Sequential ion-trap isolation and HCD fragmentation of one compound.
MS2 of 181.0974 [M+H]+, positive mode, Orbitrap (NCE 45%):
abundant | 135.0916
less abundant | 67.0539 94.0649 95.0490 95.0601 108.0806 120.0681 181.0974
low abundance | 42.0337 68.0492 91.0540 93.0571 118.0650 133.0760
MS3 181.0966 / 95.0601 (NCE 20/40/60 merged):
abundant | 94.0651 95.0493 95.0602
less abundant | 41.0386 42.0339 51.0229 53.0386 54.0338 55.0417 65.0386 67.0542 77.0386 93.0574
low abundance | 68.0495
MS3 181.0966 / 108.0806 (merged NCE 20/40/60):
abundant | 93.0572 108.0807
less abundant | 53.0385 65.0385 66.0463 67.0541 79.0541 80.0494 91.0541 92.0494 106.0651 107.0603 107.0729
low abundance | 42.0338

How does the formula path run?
C9H13N2O2+, minus C4H6O2 gives C5H7N2+
C9H13N2O2+, minus C2H3NO2 gives C7H10N+
Q: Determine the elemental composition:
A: C9H12N2O2
Q: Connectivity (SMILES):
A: Cn1ncc2c1CC(C(=O)O)CC2
